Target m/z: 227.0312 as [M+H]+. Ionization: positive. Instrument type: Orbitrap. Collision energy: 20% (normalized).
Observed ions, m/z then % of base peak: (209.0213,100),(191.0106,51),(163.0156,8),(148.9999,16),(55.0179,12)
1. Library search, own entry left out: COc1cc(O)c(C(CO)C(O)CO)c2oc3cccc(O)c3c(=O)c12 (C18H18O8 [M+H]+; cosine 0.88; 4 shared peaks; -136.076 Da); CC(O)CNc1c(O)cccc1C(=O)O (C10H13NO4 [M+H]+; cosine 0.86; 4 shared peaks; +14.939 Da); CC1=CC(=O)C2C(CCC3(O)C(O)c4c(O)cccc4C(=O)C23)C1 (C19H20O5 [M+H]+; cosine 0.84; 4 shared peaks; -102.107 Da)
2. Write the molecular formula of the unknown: C6H11O7P
3. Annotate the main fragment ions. 209.0213 C6H10O6P+, 191.0106 C6H8O5P+, 148.9999 C4H6O4P+
4. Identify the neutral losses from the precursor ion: H2O (water) to 209.0213, H4O2 (two waters) to 191.0106
5. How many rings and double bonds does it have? 2
6. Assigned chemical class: Organic acids and derivatives > Carboxylic acids and derivatives > Dicarboxylic acids and derivatives
7. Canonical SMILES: O=C(O)CCC(CP(=O)(O)O)C(=O)O
